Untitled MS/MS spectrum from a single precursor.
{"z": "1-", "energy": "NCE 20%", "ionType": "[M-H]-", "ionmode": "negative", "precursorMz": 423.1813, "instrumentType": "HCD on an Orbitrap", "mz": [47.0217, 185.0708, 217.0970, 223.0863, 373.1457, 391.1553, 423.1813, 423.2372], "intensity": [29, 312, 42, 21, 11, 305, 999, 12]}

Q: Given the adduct [M-H]-, what is the neutral mass? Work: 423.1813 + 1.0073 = 424.1886 Da.
My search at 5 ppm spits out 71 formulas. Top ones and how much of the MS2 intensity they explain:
C18H28N6O4S -1.6 ppm, 52%
C20H29ClN4O4 +2.0 ppm, 49%
C16H22F2N10O2 -2.2 ppm, 52%
C19H29N4O5P +2.4 ppm, 52%
C26H24N4O2 -3.2 ppm, 52%
Equal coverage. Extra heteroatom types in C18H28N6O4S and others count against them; C26H24N4O2 stands (-3.2 ppm, RDBE 17).
With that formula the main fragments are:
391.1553 C25H19N4O-, loss of methanol (CH4O)
217.0970 C12H13N2O2-, loss of C14H10N2
185.0708 C11H9N2O-, loss of C15H14N2O
Q: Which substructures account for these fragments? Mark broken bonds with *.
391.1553 *CCn1c(C(=O)NC(c2ccccc2)c2nc3ccccc3[nH]2)cc2ccccc21
217.0970 *NC(=O)c1cc2ccccc2n1CCOC
185.0708 *CCn1c(C(=O)N*)cc2ccccc21
Taken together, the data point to COCCn1c(C(=O)NC(c2ccccc2)c2nc3ccccc3[nH]2)cc2ccccc21 (C26H24N4O2).
